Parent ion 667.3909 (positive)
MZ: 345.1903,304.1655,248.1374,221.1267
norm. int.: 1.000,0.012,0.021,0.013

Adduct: [2M+Na]+
Formula: C16H26N4O3
Precursor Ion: C32H52N8NaO6+
Fragments: 345.1903 C16H26N4NaO3+
Smiles: COC1CC(C(=O)N2CCN(Cc3cc(C)no3)CC2)N(C)C1
Name: 1-[(2S,4S)-4-methoxy-1-methylpyrrolidine-2-carbonyl]-4-[(3-methyl-1,2-oxazol-5-yl)methyl]piperazine
Instrument: Bruker timsTOF Pro 2
Collision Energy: 60 eV
Ccs: 255.4
